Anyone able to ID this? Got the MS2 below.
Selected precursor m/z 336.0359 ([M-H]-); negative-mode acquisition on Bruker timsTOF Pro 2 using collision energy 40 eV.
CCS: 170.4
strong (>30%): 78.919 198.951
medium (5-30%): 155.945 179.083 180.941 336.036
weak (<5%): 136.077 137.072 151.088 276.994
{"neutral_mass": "337.0426", "fragments": "198.951 C6H4BrN2O-, 180.941 C6H2BrN2-, 179.083 C9H11N2O2-, 155.945 C5H3BrN-, 78.919 Br-", "formula": "C14H16BrN3O2", "rdbe": "8", "groups": "amide, lactam, pyridine, aryl bromide", "smiles": "O=C1CC2(NC(=O)c3cncc(Br)c3)CCCCC2N1", "name": "rac-N-[(3aR,7aS)-2-oxo-octahydro-1H-indol-3a-yl]-5-bromopyridine-3-carboxamide"}
